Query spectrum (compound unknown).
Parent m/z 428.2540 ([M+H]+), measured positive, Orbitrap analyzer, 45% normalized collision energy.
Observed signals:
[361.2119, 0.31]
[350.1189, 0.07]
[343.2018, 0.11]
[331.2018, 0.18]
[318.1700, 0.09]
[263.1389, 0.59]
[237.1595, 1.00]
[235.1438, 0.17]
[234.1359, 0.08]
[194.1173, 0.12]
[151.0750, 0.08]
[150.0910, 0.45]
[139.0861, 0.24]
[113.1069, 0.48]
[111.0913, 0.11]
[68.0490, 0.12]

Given [M+H]+, one obtains M = 428.2540 - 1.0073 = 427.2467 Da.
With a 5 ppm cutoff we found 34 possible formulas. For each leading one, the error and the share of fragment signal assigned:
C24H33N3O4 -0.9 ppm, 98%
C18H34N7O3P +1.5 ppm, 98%
C17H33N9O2S -2.5 ppm, 98%
Tie-break: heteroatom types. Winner C24H33N3O4 (-0.9 ppm, RDBE 10); runner-up C18H34N7O3P needs more element kinds.
Top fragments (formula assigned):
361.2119 C20H29N2O4+, loss of C4H5N
331.2018 C19H27N2O3+, loss of C5H7NO
263.1389 C14H19N2O3+, loss of C10H15NO
237.1595 C13H21N2O2+, loss of C11H13NO2
150.0910 C9H12NO+, loss of C15H22N2O3
139.0861 C7H11N2O+, loss of C17H23NO3
113.1069 C6H13N2+, loss of C18H21NO4
Our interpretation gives EiM08-39186 (C24H33N3O4): COc1ccccc1OCCN1CCN(C(=O)CC2(n3cccc3)CCOCC2)CC1
